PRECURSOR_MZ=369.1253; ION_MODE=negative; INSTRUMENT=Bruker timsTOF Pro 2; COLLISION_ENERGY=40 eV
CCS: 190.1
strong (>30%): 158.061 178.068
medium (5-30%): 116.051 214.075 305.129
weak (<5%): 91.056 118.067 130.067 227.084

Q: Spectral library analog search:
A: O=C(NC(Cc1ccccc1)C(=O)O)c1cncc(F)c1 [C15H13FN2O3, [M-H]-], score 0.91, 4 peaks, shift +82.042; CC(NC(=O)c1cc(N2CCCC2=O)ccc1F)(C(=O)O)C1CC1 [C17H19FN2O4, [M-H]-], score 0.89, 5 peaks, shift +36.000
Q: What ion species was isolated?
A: [M-H]-
Q: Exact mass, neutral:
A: 370.1329
Q: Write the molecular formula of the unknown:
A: C20H19FN2O4
Q: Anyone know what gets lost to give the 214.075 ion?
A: C8H8FO2
Q: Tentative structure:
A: O=C(NC(Cc1ccccc1)C(=O)O)c1cc(N2CCCC2=O)ccc1F
Q: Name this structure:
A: (2S)-2-{[2-fluoro-5-(2-oxopyrrolidin-1-yl)phenyl]formamido}-3-phenylpropanoic acid
